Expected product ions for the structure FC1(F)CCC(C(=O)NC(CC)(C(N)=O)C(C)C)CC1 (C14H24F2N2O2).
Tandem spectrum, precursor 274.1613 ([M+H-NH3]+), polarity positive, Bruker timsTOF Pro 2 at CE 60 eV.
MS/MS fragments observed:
small peaks: [97.0452]
mid-size peaks: [70.0653, 71.0730, 83.0858, 85.0889]
big peaks: [77.0389, 79.0545, 99.0608, 100.1125]
CCS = 160.3
